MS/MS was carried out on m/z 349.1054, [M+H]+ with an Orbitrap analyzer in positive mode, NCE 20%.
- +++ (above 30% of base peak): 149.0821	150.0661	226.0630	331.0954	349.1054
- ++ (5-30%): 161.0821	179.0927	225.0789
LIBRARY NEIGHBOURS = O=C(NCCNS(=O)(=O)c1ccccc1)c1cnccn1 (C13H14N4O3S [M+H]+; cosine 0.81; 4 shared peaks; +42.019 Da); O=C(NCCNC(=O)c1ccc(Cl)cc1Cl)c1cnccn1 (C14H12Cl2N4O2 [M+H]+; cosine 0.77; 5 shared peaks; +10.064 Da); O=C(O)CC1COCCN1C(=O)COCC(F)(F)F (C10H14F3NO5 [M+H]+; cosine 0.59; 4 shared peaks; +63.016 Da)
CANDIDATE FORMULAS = C10H18ClN8O2P (+0.7 ppm), C16H17ClN4O3 (-2.3 ppm), C12H26FO4PS2 (-3.7 ppm), C15H9FN10 (-4.2 ppm); 57 CHNOPSFCl formulas within 5 ppm
FORMULA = C16H17ClN4O3
FRAGMENTS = 331.0954 C16H16ClN4O2+, 226.0630 C11H13ClNO2+, 150.0661 C7H8N3O+
GROUPS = amide; benzene ring; aryl chloride
SMILES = Cc1cc(OCC(=O)NCCNC(=O)c2cnccn2)ccc1Cl
